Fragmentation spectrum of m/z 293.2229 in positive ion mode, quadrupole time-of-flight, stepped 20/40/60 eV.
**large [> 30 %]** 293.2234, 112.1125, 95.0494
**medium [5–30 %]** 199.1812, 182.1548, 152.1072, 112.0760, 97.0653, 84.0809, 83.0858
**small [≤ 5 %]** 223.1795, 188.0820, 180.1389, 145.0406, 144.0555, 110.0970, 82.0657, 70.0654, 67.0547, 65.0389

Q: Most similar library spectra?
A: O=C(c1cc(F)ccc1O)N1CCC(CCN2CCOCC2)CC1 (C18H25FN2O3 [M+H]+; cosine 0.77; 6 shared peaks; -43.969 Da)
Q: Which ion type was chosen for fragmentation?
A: [M+H]+
Q: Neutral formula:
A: C17H28N2O2
Q: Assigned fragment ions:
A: 199.1812 C11H23N2O+, 182.1548 C11H20NO+, 152.1072 C9H14NO+, 112.1125 C7H14N+, 95.0494 C6H7O+
Q: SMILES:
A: CCC1CN(C(=O)C(C)C)CCC1NCc1occc1C
